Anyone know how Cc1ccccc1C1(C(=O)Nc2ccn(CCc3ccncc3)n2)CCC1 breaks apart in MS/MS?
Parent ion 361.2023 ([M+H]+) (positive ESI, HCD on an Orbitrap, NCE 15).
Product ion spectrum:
dominant, 30-100%:
256.1447, 106.0648
intermediate, 5-30%:
129.0695
minor, 0-5%:
361.2026
